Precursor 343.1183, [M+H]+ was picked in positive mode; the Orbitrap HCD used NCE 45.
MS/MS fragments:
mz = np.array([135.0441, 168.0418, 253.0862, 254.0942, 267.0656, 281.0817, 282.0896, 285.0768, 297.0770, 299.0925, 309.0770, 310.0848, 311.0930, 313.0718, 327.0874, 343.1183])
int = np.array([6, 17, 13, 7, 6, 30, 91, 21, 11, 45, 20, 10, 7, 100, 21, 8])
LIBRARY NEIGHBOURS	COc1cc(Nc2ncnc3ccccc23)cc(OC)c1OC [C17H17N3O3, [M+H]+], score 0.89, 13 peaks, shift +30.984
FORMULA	C19H18O6
PRECURSOR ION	C19H19O6+
CLASS	Phenylpropanoids and polyketides > Flavonoids > O-methylated flavonoids
NAME	Scutellarein tetramethyl ether
SMILES	c1c(OC)c(OC)c(OC)c2c(=O)cc(-c3ccc(OC)cc3)oc12
MAIN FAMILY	Lamiaceae
